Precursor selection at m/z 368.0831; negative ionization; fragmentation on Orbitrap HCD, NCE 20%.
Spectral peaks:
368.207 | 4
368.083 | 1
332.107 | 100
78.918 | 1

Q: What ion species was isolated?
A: [M+Cl]-
Q: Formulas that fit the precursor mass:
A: C12H23F3NO2PS (-0.7 ppm), C15H21ClFNO4 (-1.8 ppm), C16H19N3O3S (-3.0 ppm), C10H18F3N3O6 (-3.2 ppm); 33 CHNOPSFCl formulas within 5 ppm
Q: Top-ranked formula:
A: C16H19N3O3S
Q: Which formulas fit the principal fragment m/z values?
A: 332.107 C16H18N3O3S-
Q: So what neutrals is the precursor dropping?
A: ClH (hydrogen chloride) to 332.107
Q: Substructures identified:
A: amide, sulfone, pyridine
Q: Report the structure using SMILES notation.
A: CC1(C)CC(NC(=O)c2ccnc3ccncc23)CCS1(=O)=O
